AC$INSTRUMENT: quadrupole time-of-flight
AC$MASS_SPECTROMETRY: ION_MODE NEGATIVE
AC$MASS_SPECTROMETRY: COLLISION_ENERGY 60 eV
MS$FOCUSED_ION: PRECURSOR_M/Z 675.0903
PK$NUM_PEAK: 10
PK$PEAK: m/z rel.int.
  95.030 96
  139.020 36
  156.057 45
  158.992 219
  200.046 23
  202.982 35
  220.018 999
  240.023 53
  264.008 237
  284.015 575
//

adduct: [2M-H]-
formula: C13H11FN4O4S
fragments: 284.015 C10H7FN3O4S-; 220.018 C9H6N3O2S-; 158.992 C6H4FO2S-
smiles: N#CCCn1ccc(NS(=O)(=O)c2ccc(C(=O)O)cc2F)n1
name: 4-{[1-(2-cyanoethyl)-1H-pyrazol-3-yl]sulfamoyl}-3-fluorobenzoic acid
